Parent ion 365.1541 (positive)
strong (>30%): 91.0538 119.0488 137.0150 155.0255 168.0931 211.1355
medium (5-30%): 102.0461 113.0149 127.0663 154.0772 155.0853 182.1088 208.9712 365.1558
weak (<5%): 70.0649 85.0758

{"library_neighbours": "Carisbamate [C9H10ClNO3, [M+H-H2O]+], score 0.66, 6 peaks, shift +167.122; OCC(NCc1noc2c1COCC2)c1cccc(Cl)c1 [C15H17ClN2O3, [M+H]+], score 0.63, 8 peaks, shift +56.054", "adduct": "[M+H]+", "formula": "C18H22ClFN4O", "fragments": "211.1355 C10H16FN4+; 168.0931 C8H11FN3+; 155.0255 C8H8ClO+; 154.0772 C7H9FN3+; 137.0150 C8H6Cl+; 127.0663 C6H8FN2+; 119.0488 C8H7O+; 91.0538 C7H7+", "diagnostic_ions": "91.0538 = benzyl/tropylium", "groups": "alcohol, tertiary amine, benzene ring, piperazine, pyrimidine, aryl fluoride, aryl chloride", "smiles": "CCc1ncnc(N2CCN(C(CO)c3ccc(Cl)cc3)CC2)c1F", "instrument": "Orbitrap ID-X", "collision_energy": "NCE 45%"}
